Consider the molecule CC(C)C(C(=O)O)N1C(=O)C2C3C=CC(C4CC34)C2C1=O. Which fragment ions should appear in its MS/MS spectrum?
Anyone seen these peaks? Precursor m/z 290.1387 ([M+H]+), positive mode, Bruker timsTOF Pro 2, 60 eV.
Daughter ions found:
152.0700 6 C8H10NO2+, 115.0551 23 C9H7+, 110.0243 100 C5H4NO2+, 106.0645 6 C7H8N+, 98.0240 69 C4H4NO2+, 91.0549 21 C7H7+, 82.0291 11 C4H4NO+, 80.0131 97 C4H2NO+, 79.0538 6 C6H7+, 77.0398 5 C6H5+, 68.0498 4 C4H6N+
CCS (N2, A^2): 159.4
